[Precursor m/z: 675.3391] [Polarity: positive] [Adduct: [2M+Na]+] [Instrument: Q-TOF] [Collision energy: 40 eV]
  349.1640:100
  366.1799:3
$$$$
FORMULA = C18H22N4O2
